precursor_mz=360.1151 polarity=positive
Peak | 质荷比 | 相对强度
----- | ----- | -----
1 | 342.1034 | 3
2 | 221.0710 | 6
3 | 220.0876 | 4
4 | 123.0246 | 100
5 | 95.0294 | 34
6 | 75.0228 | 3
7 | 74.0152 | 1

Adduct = [M+H]+
Formula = C21H14FN3O2
Smiles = O=C(Nc1ccccc1-c1nc2ccccc2[nH]c1=O)c1cccc(F)c1
Instrument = Bruker timsTOF Pro 2
Collision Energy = 40 eV
Ccs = 182.3
